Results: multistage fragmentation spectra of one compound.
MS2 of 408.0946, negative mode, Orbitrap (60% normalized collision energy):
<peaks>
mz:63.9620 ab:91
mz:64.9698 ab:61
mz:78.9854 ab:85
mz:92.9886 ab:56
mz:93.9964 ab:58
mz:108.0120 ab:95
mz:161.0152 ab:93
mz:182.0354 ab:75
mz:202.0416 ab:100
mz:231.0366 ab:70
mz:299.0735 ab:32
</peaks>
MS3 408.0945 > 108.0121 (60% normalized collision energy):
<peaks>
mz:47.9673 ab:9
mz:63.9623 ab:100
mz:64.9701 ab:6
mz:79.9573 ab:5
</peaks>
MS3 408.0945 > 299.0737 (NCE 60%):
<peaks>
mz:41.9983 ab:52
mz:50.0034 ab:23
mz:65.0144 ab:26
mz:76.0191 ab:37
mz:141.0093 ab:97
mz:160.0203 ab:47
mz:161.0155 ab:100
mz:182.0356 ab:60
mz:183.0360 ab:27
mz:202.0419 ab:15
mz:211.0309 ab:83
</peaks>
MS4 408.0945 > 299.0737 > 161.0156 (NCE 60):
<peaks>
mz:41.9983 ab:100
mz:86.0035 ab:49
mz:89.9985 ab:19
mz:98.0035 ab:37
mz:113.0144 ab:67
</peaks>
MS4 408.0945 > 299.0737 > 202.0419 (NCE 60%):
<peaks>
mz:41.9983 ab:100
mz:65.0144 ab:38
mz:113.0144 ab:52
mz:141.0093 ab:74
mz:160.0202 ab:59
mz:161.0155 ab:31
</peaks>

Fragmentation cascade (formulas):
C17H16F2N5O3S- -(C15H10F2N4O)-> C2H6NO2S-
adduct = [M-H]-
formula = C17H17F2N5O3S
smiles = CN1C(N)=NC(C)(c2cc(NC(=O)c3ccc(F)cn3)ccc2F)CS1(=O)=O
name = Verubecestat
